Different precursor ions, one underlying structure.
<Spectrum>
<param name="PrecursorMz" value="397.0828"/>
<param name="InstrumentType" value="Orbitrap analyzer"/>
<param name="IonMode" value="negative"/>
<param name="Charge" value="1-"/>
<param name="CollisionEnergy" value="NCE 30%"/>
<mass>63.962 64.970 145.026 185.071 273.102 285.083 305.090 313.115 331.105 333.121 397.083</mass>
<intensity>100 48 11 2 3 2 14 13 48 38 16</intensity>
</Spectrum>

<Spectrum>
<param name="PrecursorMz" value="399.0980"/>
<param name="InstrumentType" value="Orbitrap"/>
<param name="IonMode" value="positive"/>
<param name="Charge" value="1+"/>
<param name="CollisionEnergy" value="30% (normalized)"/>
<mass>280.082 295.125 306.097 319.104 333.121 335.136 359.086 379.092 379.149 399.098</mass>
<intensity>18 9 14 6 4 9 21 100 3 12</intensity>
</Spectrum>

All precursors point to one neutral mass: 398.0901 from 397.0828 as [M-H]-; 398.0907 from 399.0980 as [M+H]+.
Question: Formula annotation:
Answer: C18H17F3N2O3S
Question: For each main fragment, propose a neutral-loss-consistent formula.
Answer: from the [M-H]- precursor, 333.121 C18H16F3N2O-; 331.105 C18H14F3N2O-; 305.090 C16H12F3N2O-; 64.970 HO2S-; 63.962 O2S-
Question: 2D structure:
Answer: O=C(Nc1ccc(N2CCCCS2(=O)=O)cc1)c1ccccc1C(F)(F)F
